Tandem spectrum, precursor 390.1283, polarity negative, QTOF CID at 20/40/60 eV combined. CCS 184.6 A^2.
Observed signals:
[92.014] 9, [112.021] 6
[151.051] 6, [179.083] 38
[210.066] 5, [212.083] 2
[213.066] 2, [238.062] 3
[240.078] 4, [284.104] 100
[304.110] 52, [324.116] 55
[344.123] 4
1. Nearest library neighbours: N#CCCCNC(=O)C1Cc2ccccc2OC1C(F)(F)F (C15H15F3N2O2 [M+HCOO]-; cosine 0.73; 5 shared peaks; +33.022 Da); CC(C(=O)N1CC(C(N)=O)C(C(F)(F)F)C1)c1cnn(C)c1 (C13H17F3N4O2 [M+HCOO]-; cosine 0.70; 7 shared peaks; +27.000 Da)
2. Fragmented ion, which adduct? [M+HCOO]-
3. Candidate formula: C15H18F3N3O3
4. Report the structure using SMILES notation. CCOc1nc(C)ccc1C(=O)N1CC(C(N)=O)C(C(F)(F)F)C1
